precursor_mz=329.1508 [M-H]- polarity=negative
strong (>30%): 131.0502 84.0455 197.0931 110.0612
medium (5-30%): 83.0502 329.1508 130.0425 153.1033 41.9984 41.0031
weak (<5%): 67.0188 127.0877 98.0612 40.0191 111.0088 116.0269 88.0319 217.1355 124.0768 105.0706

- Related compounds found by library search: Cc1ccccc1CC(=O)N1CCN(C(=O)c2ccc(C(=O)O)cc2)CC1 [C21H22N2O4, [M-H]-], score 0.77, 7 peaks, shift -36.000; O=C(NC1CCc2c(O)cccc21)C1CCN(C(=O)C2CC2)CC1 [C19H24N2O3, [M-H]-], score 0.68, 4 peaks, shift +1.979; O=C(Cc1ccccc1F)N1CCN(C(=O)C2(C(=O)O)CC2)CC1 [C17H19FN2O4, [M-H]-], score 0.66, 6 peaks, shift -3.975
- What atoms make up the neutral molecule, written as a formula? C18H22N2O4
- Ring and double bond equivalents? 9
- Proposed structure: Cc1ccc(CC(=O)N2CCN(C(=O)C3CC3C(=O)O)CC2)cc1
- Instrument: Orbitrap ID-X, MSn scans merged into one pseudo-MS2
- Which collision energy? merged NCE 20/30/40/60
